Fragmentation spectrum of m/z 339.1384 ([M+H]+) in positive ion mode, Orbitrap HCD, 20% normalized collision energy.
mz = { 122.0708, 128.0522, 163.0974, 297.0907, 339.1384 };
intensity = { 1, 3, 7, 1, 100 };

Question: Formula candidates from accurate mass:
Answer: C8H22Cl2F2N8 (-0.4 ppm), C17H18N6S (-0.7 ppm), C19H21F3S (-1.4 ppm), C18H24Cl2N2 (-1.6 ppm), C11H20ClF5N4 (+4.3 ppm); 33 CHNOPSFCl formulas within 5 ppm
Question: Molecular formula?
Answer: C17H18N6S
Question: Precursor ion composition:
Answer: C17H19N6S+
Question: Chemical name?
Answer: 3-benzyl-6-(1-methyl-3-propyl-1H-pyrazol-5-yl)[1,2,4]triazolo[3,4-b][1,3,4]thiadiazole
Question: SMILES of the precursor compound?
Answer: CCCc1cc(-c2nn3c(Cc4ccccc4)nnc3s2)n(C)n1
